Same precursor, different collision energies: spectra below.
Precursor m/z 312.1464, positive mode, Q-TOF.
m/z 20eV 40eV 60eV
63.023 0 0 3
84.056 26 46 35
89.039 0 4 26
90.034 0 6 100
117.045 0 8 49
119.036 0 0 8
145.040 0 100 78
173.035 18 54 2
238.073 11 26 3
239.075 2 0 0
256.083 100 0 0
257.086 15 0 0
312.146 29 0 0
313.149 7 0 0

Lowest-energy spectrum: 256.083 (C12H10N5O2+) on top. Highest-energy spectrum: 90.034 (C6H4N+) on top.
1. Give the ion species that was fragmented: [M+H]+
2. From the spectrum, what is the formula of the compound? C16H17N5O2
3. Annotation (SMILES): CCC(C)n1nccc1NC(=O)c1n[nH]c2ccccc2c1=O
